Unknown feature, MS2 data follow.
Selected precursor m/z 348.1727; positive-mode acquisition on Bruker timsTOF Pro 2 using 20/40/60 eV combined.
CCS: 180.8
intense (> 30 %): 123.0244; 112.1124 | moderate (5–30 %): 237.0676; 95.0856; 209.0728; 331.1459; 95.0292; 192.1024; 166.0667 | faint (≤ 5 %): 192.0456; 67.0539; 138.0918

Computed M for [M+H]+: 348.1727 - 1.0073 = 347.1654
Formula: C18H22FN3O3, +2.6 ppm, RDBE 9 (one of 52 candidates at 10 ppm).
Diagnostic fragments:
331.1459 C18H20FN2O3+, loss of ammonia (H3N)
237.0676 C11H10FN2O3+, loss of C7H13N
209.0728 C10H10FN2O2+, loss of C8H13NO
123.0244 C7H4FO+, loss of C11H19N3O2
112.1124 C7H14N+, loss of C11H9FN2O3
95.0856 C7H11+, loss of C11H12FN3O3
95.0292 C6H4F+, loss of C12H19N3O3
Conclusion: 4-{5-azaspiro[2.5]octan-5-yl}-3-[(2-fluorophenyl)formamido]-4-oxobutanamide, C18H22FN3O3, NC(=O)CC(NC(=O)c1ccccc1F)C(=O)N1CCCC2(CC2)C1.
